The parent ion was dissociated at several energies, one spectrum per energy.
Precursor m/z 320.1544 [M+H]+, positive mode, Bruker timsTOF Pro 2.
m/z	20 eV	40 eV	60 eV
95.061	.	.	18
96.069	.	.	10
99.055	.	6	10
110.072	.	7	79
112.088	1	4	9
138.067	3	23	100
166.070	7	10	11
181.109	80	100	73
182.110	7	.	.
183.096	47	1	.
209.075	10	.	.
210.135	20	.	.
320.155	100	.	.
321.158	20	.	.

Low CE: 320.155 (C15H22N5OS+) most intense. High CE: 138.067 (C6H8N3O+) most intense.
FORMULA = C15H21N5OS
SMILES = Cc1nn(C)cc1NC(=O)NCCN1CCc2sccc2C1
NAME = 3-(1,3-dimethyl-1H-pyrazol-4-yl)-1-(2-{4H,5H,6H,7H-thieno[3,2-c]pyridin-5-yl}ethyl)urea
